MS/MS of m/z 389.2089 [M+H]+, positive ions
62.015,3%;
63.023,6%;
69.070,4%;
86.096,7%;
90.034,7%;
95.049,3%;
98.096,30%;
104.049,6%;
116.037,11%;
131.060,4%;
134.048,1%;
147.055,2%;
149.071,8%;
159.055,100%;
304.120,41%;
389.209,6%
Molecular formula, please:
C22H24N6O
Name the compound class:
Organoheterocyclic compounds / Benzimidazoles
Structure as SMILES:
CC1CCCN1Cc1nc2ccc(NC(=O)c3ccc4c(cnn4C)c3)cc2[nH]1
MS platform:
Orbitrap ID-X, MSn scans merged into one pseudo-MS2
Collision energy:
stepped or merged NCE 20/30/40/60
